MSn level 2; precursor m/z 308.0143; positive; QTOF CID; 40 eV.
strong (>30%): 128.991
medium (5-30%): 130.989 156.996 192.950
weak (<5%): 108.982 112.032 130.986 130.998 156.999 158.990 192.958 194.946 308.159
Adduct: [M+H]+
Formula: C11H11ClFNO4S
Smiles: O=C(O)C1CCCN1S(=O)(=O)c1ccc(F)c(Cl)c1
Name: 1-(3-chloro-4-fluorobenzenesulfonyl)pyrrolidine-2-carboxylic acid
